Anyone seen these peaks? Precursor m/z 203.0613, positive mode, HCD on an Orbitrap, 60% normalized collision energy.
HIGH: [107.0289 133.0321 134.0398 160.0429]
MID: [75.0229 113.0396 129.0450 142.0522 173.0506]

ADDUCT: [M+H-H2O]+
FORMULA: C11H9FN2O2
SMILES: Cc1cc(C(=O)O)nn1-c1ccc(F)cc1
